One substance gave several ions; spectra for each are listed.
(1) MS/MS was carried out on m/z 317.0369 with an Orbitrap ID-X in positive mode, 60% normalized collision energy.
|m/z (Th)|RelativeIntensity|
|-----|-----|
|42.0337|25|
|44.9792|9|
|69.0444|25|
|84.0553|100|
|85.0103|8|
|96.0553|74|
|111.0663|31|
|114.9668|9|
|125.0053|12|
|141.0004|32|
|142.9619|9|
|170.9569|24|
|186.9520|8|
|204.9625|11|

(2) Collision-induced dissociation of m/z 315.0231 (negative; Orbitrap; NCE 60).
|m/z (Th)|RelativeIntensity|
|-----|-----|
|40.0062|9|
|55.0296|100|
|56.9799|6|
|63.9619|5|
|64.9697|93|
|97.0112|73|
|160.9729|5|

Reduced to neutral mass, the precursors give 316.0296 from 317.0369 as [M+H]+, 316.0304 from 315.0231 as [M-H]-.
Formula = C10H12N4O4S2
Fragments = from the [M-H]- precursor, 160.9729 C5H5O2S2-; 97.0112 C5H5S-; 64.9697 HO2S-; 63.9619 O2S-
Smiles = S(=O)(=O)(NCc1nncn1C)c1c(C)csc1C(=O)O
